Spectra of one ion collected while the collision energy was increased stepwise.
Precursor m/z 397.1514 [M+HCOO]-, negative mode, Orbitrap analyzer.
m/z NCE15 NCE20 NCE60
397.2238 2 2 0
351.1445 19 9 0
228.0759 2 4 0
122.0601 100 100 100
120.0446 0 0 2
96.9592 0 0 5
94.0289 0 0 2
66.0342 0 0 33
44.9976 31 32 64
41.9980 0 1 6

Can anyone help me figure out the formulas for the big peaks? 351.1445 C19H19N4O3-. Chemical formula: C19H20N4O3. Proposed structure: O=C(NCC(O)c1ccc(-n2cccn2)cc1)c1noc2c1CCCC2.
